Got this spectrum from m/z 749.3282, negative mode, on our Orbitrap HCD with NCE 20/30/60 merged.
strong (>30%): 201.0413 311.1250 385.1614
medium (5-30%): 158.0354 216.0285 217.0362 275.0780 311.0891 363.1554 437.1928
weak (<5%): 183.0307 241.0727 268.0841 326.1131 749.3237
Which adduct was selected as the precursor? [M-H]-. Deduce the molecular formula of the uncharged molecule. C37H42N12O6. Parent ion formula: C37H41N12O6-. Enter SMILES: n1(CC=CCn2c(NC(=O)c3cc(C)nn3CC)nc3cc(C(N)=O)ccc32)c(NC(=O)c2cc(C)nn2CC)nc2cc(C(N)=O)cc(OCCCO)c21. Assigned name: STING agonist-3.
